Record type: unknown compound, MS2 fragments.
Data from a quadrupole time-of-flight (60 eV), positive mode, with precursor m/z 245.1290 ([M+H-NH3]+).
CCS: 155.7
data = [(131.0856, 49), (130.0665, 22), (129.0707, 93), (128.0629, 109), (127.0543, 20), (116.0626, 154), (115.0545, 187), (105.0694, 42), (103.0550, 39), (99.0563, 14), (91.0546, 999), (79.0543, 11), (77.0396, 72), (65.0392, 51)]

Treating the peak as [M+H-NH3]+ leaves a neutral of 245.1290 + 16.0193 = 261.1483 Da.
Accurate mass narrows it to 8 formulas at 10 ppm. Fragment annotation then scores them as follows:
C14H19N3O2 +2.1 ppm, 100%
C11H20FN3O3 -2.3 ppm, 65%
C9H20ClN7 +5.4 ppm, 63%
C7H16FN9O +8.0 ppm, 100%
Candidate C14H19N3O2 preferred (+2.1 ppm, RDBE 7); candidates such as C7H16FN9O achieve the same coverage only with more heteroatom kinds.
Breaking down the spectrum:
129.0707 C10H9+, loss of C4H8N2O2
128.0629 C10H8+, loss of C4H9N2O2
116.0626 C9H8+, loss of C5H9N2O2
115.0545 C9H7+, loss of C5H10N2O2
91.0546 C7H7+, loss of C7H10N2O2; benzyl/tropylium
Fragment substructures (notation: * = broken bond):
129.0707 *CCC(C*)c1ccccc1
91.0546 *C(*)c1ccccc1
Structure: CC(C(=O)NC(N)=O)N1CCC(c2ccccc2)C1 (C14H19N3O2).
